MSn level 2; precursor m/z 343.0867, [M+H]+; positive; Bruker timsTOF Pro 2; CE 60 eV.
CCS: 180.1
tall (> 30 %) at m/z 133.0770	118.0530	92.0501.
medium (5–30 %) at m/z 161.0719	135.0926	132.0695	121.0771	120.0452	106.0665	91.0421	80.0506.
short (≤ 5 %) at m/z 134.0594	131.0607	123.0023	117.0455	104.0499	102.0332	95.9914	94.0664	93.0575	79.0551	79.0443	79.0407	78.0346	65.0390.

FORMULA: C16H14N4O3S
SMILES: CN1C(=O)COC(c2nc(-c3cccs3)no2)C1c1cccnc1
